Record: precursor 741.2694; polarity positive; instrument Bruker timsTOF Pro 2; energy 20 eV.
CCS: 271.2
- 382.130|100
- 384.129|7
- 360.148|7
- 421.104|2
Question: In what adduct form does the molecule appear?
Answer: [2M+Na]+
Question: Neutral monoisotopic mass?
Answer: 359.1403
Question: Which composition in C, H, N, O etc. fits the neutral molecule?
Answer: C16H25NO6S
